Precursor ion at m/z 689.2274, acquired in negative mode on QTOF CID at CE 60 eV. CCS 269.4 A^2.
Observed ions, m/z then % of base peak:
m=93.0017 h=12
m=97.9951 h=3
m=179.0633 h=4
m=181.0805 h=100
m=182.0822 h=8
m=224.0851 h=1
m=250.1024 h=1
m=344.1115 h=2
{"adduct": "[2M-H]-", "neutral_mass": "345.1181", "precursor_ion": "C28H45N6O6S4-", "fragments": "181.0805 C9H13N2S-; 179.0633 C9H11N2S-; 93.0017 C2H5O2S-", "formula": "C14H23N3O3S2", "rdbe": "5", "groups": "sulfone; urea; thiazole", "smiles": "CCS(=O)(=O)CCNC(=O)Nc1ncc(C2CCCCC2)s1"}
